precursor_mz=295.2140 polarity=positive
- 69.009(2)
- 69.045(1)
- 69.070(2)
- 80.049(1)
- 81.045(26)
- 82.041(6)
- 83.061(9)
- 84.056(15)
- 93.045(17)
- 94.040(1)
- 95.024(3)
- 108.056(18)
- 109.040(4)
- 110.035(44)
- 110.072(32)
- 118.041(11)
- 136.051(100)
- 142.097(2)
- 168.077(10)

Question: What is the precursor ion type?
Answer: [M+H]+
Question: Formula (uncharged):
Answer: C15H26N4O2
Question: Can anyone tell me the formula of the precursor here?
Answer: C15H27N4O2+
Question: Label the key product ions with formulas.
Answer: 136.051 C6H6N3O+, 118.041 C6H4N3+, 110.072 C5H8N3+, 110.035 C4H4N3O+, 108.056 C5H6N3+, 93.045 C5H5N2+, 84.056 C3H6N3+, 81.045 C4H5N2+
Question: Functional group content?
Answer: methoxy, urea, pyrazole
Question: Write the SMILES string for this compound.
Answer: COCCn1ccc(NC(=O)NC2CCC(C)(C)CC2)n1
Question: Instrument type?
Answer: Bruker timsTOF Pro 2
Question: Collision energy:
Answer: 60 eV
